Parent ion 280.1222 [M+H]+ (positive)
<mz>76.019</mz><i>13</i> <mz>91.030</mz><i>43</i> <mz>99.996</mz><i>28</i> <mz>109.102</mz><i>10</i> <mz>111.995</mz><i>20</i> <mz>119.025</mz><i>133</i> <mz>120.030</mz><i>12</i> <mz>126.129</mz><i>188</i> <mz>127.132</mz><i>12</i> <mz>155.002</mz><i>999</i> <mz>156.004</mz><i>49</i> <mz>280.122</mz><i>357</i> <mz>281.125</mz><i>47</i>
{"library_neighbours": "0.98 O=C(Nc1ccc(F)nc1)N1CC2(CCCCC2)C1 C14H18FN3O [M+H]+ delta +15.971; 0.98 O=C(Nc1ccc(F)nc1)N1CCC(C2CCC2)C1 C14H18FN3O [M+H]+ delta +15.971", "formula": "C14H18ClN3O", "groups": "urea; pyridine; pyrrolidine; aryl chloride", "smiles": "O=C(Nc1cncc(Cl)c1)N1CCC2(CCCC2)C1", "instrument": "Bruker timsTOF Pro 2", "collision_energy": "stepped 20/40/60 eV", "ccs": "172.7"}
